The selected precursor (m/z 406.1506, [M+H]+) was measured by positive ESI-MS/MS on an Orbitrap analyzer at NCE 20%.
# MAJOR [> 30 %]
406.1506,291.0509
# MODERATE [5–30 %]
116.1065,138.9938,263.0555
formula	C18H23ClF3N3O2
fragments	291.0509 C12H11ClF3N2O+, 263.0555 C11H11ClF3N2+, 116.1065 C6H14NO+
smiles	n1cc(C(F)(F)F)cc(Cl)c1N1CCC(C(=O)N2CCCC(OC)C2)CC1
